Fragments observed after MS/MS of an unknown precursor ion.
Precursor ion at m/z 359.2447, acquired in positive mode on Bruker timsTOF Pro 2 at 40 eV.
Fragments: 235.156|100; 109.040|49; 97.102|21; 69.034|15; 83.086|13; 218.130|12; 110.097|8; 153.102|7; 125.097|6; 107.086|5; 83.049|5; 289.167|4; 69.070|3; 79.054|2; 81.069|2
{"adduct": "[M+H]+", "formula": "C20H30N4O2", "smiles": "Cn1nccc1C(=O)N1CC2CCCC(C1)N2C(=O)C1CC1C(C)(C)C"}
